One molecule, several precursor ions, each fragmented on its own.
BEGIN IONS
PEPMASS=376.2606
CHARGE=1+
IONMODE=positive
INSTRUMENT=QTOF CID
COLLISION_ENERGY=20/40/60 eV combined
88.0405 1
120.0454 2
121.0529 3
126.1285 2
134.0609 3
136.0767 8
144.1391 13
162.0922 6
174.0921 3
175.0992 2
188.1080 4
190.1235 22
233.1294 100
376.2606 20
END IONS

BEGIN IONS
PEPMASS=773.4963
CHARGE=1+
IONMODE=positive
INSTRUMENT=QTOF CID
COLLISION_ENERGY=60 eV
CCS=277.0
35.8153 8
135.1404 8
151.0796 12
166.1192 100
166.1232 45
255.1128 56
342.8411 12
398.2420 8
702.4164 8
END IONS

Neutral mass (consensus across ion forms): 375.2533 from 376.2606 as [M+H]+; 375.2535 from 773.4963 as [2M+Na]+
FORMULA: C21H33N3O3
FRAGMENTS: from the [2M+Na]+ precursor, 398.2420 C21H33N3NaO3+; 255.1128 C15H15N2O2+; 166.1232 C10H16NO+
SMILES: COc1ccccc1N1CCC(NC(=O)N(C)CC2CCCCC2O)CC1
